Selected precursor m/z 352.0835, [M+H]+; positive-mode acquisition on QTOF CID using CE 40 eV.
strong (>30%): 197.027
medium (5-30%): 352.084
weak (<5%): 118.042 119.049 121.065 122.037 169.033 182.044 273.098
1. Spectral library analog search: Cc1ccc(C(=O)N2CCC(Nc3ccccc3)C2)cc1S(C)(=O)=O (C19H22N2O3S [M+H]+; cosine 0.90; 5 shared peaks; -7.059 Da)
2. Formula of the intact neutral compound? C14H16F3NO4S
3. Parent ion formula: C14H17F3NO4S+
4. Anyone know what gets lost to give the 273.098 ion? CH3O2S
5. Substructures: amide; sulfone; alcohol; benzene ring; pyrrolidine; trifluoromethyl
6. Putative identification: 1-(3-methanesulfonyl-4-methylbenzoyl)-3-(trifluoromethyl)pyrrolidin-3-ol
7. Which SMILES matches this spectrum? Cc1ccc(C(=O)N2CCC(O)(C(F)(F)F)C2)cc1S(C)(=O)=O
